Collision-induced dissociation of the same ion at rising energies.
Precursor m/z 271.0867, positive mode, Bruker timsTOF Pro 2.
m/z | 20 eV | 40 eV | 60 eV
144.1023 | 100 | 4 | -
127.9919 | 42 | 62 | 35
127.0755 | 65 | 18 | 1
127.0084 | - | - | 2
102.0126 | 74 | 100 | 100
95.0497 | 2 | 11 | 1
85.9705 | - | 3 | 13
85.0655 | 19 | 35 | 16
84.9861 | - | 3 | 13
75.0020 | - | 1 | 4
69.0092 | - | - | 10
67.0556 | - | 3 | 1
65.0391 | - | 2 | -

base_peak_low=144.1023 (C7H14NO2+); base_peak_high=102.0126 (C2H4N3S+)
Adduct: [M+H]+
Formula: C10H14N4O3S
Smiles: COC(=O)CC1(NC(=O)Nc2nncs2)CCC1
